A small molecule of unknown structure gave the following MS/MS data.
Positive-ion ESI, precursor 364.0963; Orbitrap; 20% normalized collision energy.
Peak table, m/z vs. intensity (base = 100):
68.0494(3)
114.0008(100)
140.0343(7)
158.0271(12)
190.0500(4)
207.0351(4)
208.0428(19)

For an [M+H]+ ion, the uncharged species has mass 364.0963 - 1.0073 = 363.0890 Da.
58 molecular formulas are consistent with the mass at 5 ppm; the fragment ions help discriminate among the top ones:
C16H17N3O5S +0.4 ppm, 100%
C11H18ClN7O3S +2.7 ppm, 100%
C10H18N7O4PS +3.2 ppm, 100%
Result: C16H17N3O5S (+0.4 ppm, RDBE 10). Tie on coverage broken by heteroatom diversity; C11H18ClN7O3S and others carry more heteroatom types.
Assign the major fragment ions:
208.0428 C10H10NO2S+, loss of C6H8N2O3
207.0351 C10H9NO2S+, loss of C6H9N2O3
190.0500 C10H8NO3+, loss of C6H10N2O2S
158.0271 C6H8NO2S+, loss of C10H10N2O3
140.0343 C6H6NO3+, loss of C10H12N2O2S
114.0008 C4H4NOS+, loss of C12H14N2O4
68.0494 C4H6N+, loss of C12H12N2O5S
Annotated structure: cefadroxil (C16H17N3O5S), CC1=C(C(=O)O)N2C(=O)C(NC(=O)C(N)c3ccc(O)cc3)C2SC1
Predicted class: Beta lactams
